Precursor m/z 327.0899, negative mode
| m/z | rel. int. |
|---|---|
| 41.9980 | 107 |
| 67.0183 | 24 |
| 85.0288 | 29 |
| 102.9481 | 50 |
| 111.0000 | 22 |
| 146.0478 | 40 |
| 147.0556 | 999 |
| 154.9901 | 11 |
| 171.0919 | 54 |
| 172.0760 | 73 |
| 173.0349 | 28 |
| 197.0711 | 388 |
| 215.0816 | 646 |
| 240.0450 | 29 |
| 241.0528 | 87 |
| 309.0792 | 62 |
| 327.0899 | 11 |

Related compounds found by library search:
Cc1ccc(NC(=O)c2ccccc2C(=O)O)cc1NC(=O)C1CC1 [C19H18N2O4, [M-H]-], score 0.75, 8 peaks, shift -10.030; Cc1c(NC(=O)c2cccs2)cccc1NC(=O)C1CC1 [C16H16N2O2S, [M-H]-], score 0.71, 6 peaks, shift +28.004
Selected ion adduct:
[M-H]-
Which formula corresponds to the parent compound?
C18H17ClN2O2
Precursor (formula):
C18H16ClN2O2-
Assign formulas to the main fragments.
309.0792 C18H14ClN2O-; 241.0528 C14H10ClN2-; 215.0816 C12H11N2O2-; 197.0711 C12H9N2O-; 172.0760 C11H10NO-; 171.0919 C11H11N2-; 147.0556 C8H7N2O-; 41.9980 CNO-
Determine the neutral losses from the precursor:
H2O (water) to 309.0792
Connectivity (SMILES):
c1c(Cl)cccc1C(=O)Nc1cccc(NC(=O)C2CC2)c1C
Name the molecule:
3-chloro-N-{3-[(cyclopropylcarbonyl)amino]-2-methylphenyl}benzamide
MS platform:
Orbitrap ID-X
Which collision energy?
60% (normalized)
